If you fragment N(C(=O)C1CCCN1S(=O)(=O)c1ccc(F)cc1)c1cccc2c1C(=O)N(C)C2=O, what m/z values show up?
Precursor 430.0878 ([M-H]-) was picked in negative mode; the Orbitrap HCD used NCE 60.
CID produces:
95.0296 ... 550;
158.9912 ... 999;
174.0024 ... 33;
175.0503 ... 376
